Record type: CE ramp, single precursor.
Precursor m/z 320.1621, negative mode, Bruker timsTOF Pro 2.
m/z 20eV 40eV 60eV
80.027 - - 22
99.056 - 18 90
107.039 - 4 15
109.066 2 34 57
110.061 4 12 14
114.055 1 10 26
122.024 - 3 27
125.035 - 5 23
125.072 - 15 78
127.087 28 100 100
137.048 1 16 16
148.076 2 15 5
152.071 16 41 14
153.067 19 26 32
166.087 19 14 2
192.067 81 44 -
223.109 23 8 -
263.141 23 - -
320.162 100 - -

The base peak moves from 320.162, C16H22N3O4-, at the lowest energy to 127.087, C6H11N2O-, at the highest.
adduct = [M-H]-
formula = C16H23N3O4
name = N-methyl-1-{2-[(2-propylfuran-3-yl)formamido]acetyl}pyrrolidine-2-carboxamide
smiles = CCCc1occc1C(=O)NCC(=O)N1CCCC1C(=O)NC
